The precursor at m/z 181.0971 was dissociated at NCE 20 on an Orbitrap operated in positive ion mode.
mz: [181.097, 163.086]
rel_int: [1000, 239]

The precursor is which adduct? [M+H]+
Formula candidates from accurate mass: C9H12N2O2 (-0.3 ppm), C4H13ClN6 (+4.5 ppm)
Write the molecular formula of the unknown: C9H12N2O2
Exercise: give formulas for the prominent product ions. 163.086 C9H11N2O+
Best-matching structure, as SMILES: O=C(O)c1n[nH]c2c1CCCCC2
